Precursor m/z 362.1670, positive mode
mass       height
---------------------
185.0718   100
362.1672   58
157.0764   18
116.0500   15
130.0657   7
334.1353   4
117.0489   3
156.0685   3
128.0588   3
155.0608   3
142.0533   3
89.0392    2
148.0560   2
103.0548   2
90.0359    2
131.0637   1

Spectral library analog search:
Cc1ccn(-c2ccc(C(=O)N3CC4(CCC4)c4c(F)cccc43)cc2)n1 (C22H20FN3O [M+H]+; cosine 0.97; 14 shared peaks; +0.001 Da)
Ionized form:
[M+H]+
Formula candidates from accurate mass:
C10H23F3N7O2P (-1.6 ppm), C22H20FN3O (+1.9 ppm), C9H25ClFN9OS (+6.1 ppm), C17H23N5O2S (+6.9 ppm), C21H28ClNS (-9.3 ppm); 65 CHNOPSFCl formulas within 10 ppm
Which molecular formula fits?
C22H20FN3O
Main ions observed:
334.1353 C20H17FN3O+; 185.0718 C11H9N2O+; 157.0764 C10H9N2+; 156.0685 C10H8N2+; 116.0500 C8H6N+
Translate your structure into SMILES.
Cc1ccnn1-c1ccc(C(=O)N2CC3(CCC3)c3c(F)cccc32)cc1
Title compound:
4'-fluoro-1'-[4-(5-methyl-1H-pyrazol-1-yl)benzoyl]-1',2'-dihydrospiro[cyclobutane-1,3'-indole]
Instrument:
Bruker timsTOF Pro 2
Collision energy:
20/40/60 eV combined
CCS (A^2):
191.0
